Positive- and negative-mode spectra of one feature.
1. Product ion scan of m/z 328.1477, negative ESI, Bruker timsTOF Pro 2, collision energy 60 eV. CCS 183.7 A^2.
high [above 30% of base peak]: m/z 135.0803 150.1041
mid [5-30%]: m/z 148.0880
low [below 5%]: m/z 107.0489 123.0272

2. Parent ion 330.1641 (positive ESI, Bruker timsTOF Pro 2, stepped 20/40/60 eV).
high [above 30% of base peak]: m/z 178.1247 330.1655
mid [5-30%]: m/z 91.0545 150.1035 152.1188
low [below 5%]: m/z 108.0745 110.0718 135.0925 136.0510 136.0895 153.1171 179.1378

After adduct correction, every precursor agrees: 329.1550 from 328.1477 as [M-H]-, 329.1568 from 330.1641 as [M+H]+.
Q: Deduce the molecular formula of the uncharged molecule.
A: C18H23N3OS
Q: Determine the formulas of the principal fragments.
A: from the [M+H]+ precursor, 152.1188 C8H14N3+, 150.1035 C8H12N3+, 135.0925 C8H11N2+, 110.0718 C5H8N3+, 91.0545 C7H7+
Q: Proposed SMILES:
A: c1ccccc1CSC(C)C(=O)Nc1c2c(nn1C)CCCC2
